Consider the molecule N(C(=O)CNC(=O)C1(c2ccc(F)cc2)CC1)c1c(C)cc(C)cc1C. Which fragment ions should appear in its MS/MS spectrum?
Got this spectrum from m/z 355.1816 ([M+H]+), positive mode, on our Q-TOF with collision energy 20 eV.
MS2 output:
220.0772/100
163.0557/59
192.0822/49
136.1124/25
135.0607/19
CCS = 187.5
